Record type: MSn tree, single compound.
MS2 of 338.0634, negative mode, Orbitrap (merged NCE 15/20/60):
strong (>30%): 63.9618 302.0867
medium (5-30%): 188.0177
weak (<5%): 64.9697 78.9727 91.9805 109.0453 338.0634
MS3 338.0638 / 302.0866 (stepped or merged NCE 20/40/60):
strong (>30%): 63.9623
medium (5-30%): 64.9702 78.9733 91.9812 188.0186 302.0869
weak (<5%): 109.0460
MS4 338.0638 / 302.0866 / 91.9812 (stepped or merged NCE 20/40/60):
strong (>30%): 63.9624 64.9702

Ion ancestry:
C13H18ClFNO4S-, minus ClH gives C13H17FNO4S-, minus C12H15FO2 gives CH2NO2S-
ADDUCT: [M+Cl]-
FORMULA: C13H18FNO4S
SMILES: O=S(=O)(Cc1cccc(F)c1)NCC1(O)CCOCC1
